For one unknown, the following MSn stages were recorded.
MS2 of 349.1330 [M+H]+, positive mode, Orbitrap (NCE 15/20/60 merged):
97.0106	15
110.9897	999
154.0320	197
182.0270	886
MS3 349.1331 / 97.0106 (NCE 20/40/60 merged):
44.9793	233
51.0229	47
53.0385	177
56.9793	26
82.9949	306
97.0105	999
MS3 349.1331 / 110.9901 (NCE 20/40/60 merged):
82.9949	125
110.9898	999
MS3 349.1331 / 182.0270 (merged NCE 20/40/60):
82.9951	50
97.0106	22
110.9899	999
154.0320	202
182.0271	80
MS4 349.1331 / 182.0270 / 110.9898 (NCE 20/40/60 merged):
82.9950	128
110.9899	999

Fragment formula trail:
C16H21N4O3S+, minus C11H18N4O2 gives C5H3OS+
C16H21N4O3S+, minus C8H13N3O gives C8H8NO2S+, minus C3H5NO gives C5H3OS+
MolecularFormula:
C16H20N4O3S
Assigned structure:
Cc1noc(C2CCN(C(=O)CN(C)C(=O)c3cccs3)CC2)n1
